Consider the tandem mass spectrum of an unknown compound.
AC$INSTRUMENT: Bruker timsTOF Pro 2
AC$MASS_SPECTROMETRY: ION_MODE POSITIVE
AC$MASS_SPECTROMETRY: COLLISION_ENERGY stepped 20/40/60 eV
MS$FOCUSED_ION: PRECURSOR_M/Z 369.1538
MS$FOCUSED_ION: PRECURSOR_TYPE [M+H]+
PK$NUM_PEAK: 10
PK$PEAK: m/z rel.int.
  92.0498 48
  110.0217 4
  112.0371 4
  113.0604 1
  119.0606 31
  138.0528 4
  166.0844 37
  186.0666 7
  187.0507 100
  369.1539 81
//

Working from [M+H]+: M = 369.1538 - 1.0073 = 368.1465 Da.
Taking C17H19F3N4O2 from the 88 candidates at 10 ppm (+1.4 ppm error, RDBE 9).
Main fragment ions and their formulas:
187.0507 C10H7N2O2+, loss of C7H13F3N2
186.0666 C10H8N3O+, loss of C7H12F3NO
166.0844 C7H11F3N+, loss of C10H9N3O2
138.0528 C5H7F3N+, loss of C12H13N3O2
119.0606 C7H7N2+, loss of C10H13F3N2O2
112.0371 C3H5F3N+, loss of C14H15N3O2
110.0217 C3H3F3N+, loss of C14H17N3O2
92.0498 C6H6N+, loss of C11H14F3N3O2
Structure: Cc1ccc2ncc(C(=O)NC3CCCN(CC(F)(F)F)C3)c(=O)n2c1 (C17H19F3N4O2).
